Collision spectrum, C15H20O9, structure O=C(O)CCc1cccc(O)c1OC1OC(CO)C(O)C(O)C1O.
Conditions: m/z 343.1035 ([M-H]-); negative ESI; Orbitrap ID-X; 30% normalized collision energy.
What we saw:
[137.061,17]
[163.040,8]
[181.050,100]
